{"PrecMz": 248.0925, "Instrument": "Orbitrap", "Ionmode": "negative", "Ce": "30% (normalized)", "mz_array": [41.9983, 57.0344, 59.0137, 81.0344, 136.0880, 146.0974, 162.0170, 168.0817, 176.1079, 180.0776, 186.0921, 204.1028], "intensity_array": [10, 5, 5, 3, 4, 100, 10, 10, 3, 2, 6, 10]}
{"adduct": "[M-H]-", "fragments": "204.1028 C12H14NO2-; 146.0974 C10H12N-; 41.9983 CNO-", "diagnostic_ions": "59.0137 = acetate or sugar cross-ring ion; 41.9983 = cyanate", "formula": "C13H15NO4", "smiles": "CC1OCC(=O)N(Cc2ccccc2)C1C(=O)O"}
